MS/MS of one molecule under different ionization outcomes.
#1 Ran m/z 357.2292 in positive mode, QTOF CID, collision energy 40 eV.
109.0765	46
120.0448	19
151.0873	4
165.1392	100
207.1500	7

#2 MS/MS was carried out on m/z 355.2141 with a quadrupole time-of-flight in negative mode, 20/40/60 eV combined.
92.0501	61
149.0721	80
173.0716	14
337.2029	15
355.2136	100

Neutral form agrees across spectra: 356.2219 from 357.2292 as [M+H]+, 356.2214 from 355.2141 as [M-H]-.
Write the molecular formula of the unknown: C20H28N4O2
Note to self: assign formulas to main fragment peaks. from the [M-H]- precursor, 337.2029 C20H25N4O-, 173.0716 C10H9N2O-, 149.0721 C8H9N2O-, 92.0501 C6H6N-
Which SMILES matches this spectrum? C(CC(=O)Nc1ccccc1C(=O)NC)c1c(C)nn(CC(C)C)c1C
